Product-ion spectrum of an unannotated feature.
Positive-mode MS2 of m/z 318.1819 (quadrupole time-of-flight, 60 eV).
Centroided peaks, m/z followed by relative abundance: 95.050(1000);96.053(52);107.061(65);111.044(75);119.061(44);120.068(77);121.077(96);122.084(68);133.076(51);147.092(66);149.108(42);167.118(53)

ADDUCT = [M+H]+
NEUTRAL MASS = 317.1739
FORMULA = C17H23N3O3
SMILES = Cc1ccc(CN(C)C(=O)C2CCCOC2c2nccn2C)o1
